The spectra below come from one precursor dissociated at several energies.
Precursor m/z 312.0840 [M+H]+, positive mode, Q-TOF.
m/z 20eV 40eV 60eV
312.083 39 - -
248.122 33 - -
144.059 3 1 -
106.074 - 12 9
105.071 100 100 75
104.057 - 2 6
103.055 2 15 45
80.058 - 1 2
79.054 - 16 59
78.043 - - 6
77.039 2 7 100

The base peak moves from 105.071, C8H9+, at the lowest energy to 77.039, C6H5+, at the highest.
What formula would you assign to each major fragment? 105.071 C8H9+; 103.055 C8H7+; 79.054 C6H7+; 77.039 C6H5+. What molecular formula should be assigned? C13H17N3O2S2. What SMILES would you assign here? n1nc(C(C)C)sc1NS(=O)(=O)CCc1ccccc1.
